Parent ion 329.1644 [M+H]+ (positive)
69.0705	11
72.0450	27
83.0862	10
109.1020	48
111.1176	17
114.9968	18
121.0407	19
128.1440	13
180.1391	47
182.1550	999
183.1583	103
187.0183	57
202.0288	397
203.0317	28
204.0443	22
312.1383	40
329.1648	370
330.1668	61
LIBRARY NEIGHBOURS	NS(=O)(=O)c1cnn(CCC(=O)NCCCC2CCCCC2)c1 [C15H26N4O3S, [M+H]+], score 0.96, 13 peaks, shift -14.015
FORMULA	C14H24N4O3S
FRAGMENTS	312.1383 C14H22N3O3S+, 182.1550 C11H20NO+, 180.1391 C11H18NO+, 109.1020 C8H13+
NEUTRAL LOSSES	H3N (ammonia) to 312.1383
RDBE	5
SMILES	C(=O)(CCn1cc(S(N)(=O)=O)cn1)NCCC1CCCCC1
NAME	N-(2-cyclohexylethyl)-3-(4-sulfamoyl-1H-pyrazol-1-yl)propanamide
INSTRUMENT	Bruker timsTOF Pro 2
COLLISION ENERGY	stepped 20/40/60 eV
CCS	191.0
